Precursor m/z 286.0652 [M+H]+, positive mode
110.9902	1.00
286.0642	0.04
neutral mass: 285.0572
formula: C14H11N3O2S
smiles: n1c(-c2ccc(NC(C)=O)cc2)noc1-c1ccsc1
instrument: Bruker timsTOF Pro 2
collision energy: 20 eV
ccs: 236.2
